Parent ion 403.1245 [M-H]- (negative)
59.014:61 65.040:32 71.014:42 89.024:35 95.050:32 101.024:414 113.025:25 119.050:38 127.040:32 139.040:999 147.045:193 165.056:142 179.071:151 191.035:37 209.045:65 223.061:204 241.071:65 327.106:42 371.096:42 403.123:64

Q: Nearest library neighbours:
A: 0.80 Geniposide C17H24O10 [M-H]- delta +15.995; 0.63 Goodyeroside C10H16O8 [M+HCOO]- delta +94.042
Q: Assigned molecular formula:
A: C17H24O11
Q: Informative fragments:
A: 59.014 = acetate or sugar cross-ring ion
Q: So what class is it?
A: Terpene glycosides
Q: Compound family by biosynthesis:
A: Terpenoids; Monoterpenoids
Q: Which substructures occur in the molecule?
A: carboxylic acid, ester, alcohol, methoxy, glycoside
Q: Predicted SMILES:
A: OC1C(O)C(CO)OC(OC2OC=C(C(=O)OC)C3CCC(C(=O)O)C23)C1O
Q: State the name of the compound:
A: 11-Methylforsythide
Q: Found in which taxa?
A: Forsythia europaea
Q: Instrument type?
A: Orbitrap ID-X
Q: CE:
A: NCE 30
